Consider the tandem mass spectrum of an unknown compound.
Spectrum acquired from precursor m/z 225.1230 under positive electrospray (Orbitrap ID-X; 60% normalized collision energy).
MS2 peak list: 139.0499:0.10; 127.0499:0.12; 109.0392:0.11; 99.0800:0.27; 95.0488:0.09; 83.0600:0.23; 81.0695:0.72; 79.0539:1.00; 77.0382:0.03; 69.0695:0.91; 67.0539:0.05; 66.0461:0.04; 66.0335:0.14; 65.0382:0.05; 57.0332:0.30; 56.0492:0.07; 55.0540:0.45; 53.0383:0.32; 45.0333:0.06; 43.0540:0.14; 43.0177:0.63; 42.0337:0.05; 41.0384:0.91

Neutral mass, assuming [M+H]+: 225.1230 - 1.0073 = 224.1157 Da.
Q: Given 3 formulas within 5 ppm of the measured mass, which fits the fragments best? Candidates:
C9H18F2N2S -0.7 ppm, 57%
C11H16N2O3 -1.6 ppm, 100%
C6H17ClN6O +2.2 ppm, 57%
Unlike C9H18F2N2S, C11H16N2O3 can explain m/z 43.0177, namely as C2H3O+.
Fragment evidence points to C11H16N2O3; deviation -1.6 ppm, 5 rings plus double bonds.
So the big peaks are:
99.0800 C6H11O+, loss of C5H6N2O2
81.0695 C6H9+, loss of C5H8N2O3
79.0539 C6H7+, loss of C5H10N2O3
69.0695 C5H9+, loss of C6H8N2O3
57.0332 C3H5O+, loss of C8H12N2O2
55.0540 C4H7+, loss of C7H10N2O3
53.0383 C4H5+, loss of C7H12N2O3
43.0177 C2H3O+, loss of C9H14N2O2
41.0384 C3H5+, loss of C8H12N2O3
Bond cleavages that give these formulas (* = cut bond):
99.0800 *CC1CCOCC1
The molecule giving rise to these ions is Cc1c(C(=O)O)cnn1CC1CCOCC1 (C11H16N2O3).
